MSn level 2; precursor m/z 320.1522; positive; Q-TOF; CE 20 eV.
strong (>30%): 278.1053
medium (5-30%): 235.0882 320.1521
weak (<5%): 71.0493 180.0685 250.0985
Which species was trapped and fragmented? [M+H]+. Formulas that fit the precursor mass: C15H18FN5O2 (+1.5 ppm), C11H23F2NO7 (+2.1 ppm), C14H22FNO6 (+5.7 ppm); 35 CHNOPSFCl formulas within 10 ppm. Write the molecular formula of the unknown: C15H18FN5O2. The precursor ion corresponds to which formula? C15H19FN5O2+. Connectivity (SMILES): CC(C)n1nnnc1-c1ccc(NC(=O)C2CCCO2)cc1F.
